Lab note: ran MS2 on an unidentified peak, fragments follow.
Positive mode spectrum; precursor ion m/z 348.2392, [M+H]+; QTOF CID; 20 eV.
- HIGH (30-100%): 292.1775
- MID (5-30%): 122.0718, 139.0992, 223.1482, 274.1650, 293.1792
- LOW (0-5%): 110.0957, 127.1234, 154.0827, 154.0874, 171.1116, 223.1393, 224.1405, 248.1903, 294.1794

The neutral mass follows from [M+H]+ as 348.2392 - 1.0073 = 347.2319 Da.
10 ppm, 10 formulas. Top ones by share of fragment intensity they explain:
C18H29N5O2 -0.6 ppm, 91%
C13H30ClN9 +1.9 ppm, 84%
C16H34N3O3P -5.3 ppm, 83%
Highest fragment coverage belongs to C18H29N5O2, which deviates by -0.6 ppm and has RDBE 7.
With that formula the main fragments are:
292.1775 C14H22N5O2+, loss of butene (C4H8)
274.1650 C14H20N5O+, loss of C4H10O
122.0718 C6H8N3+, loss of C12H22N2O2
110.0957 C7H12N+, loss of C11H18N4O2
For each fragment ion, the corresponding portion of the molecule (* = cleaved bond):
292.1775 *OC(=O)N1C2CCC1CC(NC1CCCn3ncnc31)C2
274.1650 *C(=O)N1C2CCC1CC(NC1CCCn3ncnc31)C2
122.0718 *C1CCCn2ncnc21
110.0957 *C1CC2CCC(C1)N2*
Formula C18H29N5O2 - structure CC(C)(C)OC(=O)N1C2CCC1CC(NC1CCCn3ncnc31)C2.
